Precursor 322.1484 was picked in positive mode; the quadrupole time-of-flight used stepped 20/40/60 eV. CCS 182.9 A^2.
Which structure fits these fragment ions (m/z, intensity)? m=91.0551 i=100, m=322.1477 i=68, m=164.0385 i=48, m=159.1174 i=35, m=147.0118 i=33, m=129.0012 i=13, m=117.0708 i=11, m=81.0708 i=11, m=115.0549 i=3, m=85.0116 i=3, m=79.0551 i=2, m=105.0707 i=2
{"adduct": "[M+H]+", "neutral_mass": "321.1399", "precursor_ion": "C17H24NO3S+", "formula": "C17H23NO3S", "groups": "amide, benzene ring", "smiles": "O=C(NC1CCC(c2ccccc2)CC1)C1CCS(=O)(=O)C1"}
